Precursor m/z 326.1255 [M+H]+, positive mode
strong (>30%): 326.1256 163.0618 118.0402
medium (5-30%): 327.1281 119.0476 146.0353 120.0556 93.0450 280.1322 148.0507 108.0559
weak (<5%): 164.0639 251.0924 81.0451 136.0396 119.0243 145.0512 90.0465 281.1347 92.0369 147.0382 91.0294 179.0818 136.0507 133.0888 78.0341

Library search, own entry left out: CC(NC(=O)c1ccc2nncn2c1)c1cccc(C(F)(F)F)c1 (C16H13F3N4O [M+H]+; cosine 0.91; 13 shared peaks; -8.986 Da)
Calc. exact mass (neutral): 325.1175
Molecular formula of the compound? C16H15N5O3
Precursor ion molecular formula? C16H16N5O3+
Putative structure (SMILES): CCC(NC(=O)c1ccc2nncn2c1)c1cccc([N+](=O)[O-])c1
Instrument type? Bruker timsTOF Pro 2
Which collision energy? stepped 20/40/60 eV
Collision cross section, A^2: 183.1
